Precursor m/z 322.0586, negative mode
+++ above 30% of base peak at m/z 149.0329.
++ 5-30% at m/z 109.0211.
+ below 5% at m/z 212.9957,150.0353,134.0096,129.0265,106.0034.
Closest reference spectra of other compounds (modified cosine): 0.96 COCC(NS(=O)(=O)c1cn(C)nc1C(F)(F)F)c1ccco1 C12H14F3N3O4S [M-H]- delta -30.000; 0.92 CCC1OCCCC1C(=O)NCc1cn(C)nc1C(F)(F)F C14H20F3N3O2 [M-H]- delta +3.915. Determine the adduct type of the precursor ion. [M-H]-. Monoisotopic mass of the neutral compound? 323.0664. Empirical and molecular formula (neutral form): C10H12F3N5O2S. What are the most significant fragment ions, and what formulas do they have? 149.0329 C5H4F3N2-, 109.0211 C5H2FN2-. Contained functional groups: sulfonamide, pyrazole, trifluoromethyl. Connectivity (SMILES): Cc1n[nH]c(C)c1NS(=O)(=O)c1cn(C)nc1C(F)(F)F. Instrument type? Bruker timsTOF Pro 2. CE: 40 eV. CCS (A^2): 162.5.
